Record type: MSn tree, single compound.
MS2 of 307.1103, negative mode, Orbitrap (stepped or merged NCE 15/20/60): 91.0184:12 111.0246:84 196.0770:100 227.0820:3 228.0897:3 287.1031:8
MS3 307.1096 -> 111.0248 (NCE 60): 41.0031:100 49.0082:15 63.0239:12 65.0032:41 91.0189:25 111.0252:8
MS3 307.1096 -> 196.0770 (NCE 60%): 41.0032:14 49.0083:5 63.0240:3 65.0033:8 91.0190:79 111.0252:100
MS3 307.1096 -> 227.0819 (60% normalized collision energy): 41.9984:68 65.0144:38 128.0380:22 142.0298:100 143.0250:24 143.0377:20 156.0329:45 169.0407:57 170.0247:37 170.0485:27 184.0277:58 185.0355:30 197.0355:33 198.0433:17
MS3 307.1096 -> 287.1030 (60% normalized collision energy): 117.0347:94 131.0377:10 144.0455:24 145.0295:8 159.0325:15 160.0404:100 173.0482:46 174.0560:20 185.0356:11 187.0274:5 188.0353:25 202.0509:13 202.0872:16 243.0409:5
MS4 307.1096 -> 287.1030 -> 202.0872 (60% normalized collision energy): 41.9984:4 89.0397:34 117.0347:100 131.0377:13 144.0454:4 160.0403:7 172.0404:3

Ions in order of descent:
C15H16FN2O4- -(C9H12N2O3)-> C6H4FO-
C15H16FN2O4- -(C2H6FNO3)-> C13H10NO-
C15H16FN2O4- -(C2H5FO2)-> C13H11N2O2-
C15H16FN2O4- -(FH)-> C15H15N2O4- -(C3H3NO2)-> C12H12NO2-
ADDUCT	[M-H]-
FORMULA	C15H17FN2O4
SMILES	CCCN(C(=O)c1c(O)cccc1F)C1CC(=O)N(C)C1=O
